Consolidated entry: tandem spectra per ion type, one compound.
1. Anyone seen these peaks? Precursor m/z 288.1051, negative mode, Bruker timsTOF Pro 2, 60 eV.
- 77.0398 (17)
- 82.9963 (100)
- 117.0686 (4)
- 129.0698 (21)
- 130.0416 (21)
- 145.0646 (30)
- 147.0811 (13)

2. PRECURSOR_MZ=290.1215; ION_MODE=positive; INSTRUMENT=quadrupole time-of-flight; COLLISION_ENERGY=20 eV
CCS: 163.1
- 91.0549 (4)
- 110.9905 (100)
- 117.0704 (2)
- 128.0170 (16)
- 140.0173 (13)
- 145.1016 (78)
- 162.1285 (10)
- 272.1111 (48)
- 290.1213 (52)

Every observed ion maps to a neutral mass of 289.1124 from 288.1051 as [M-H]-, 289.1142 from 290.1215 as [M+H]+.
- Based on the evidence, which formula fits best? C16H19NO2S
- Major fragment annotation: from the [M+H]+ precursor, 272.1111 C16H18NOS+; 145.1016 C11H13+; 140.0173 C6H6NOS+; 128.0170 C5H6NOS+; 110.9905 C5H3OS+
- Propose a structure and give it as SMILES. CC(CO)(CNC(=O)c1ccsc1)Cc1ccccc1
